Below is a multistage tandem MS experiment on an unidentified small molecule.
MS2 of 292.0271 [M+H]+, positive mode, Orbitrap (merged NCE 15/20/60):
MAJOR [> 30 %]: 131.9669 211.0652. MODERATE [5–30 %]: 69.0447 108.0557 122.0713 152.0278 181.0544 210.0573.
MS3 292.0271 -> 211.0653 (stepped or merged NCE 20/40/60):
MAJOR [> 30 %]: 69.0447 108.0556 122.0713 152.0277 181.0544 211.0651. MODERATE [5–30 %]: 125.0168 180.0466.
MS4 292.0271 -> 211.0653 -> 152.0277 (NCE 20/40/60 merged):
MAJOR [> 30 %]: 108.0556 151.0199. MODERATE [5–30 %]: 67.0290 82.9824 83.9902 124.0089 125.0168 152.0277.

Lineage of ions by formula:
C8H11ClN5O3S+ -(ClNO2)-> C8H11N4OS+ -(C2H5NO)-> C6H6N3S+
So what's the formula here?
C8H10ClN5O3S
Compound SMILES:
CN1COCN(Cc2cnc(Cl)s2)C1=N[N+](=O)[O-]
Identify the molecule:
Thiamethoxam
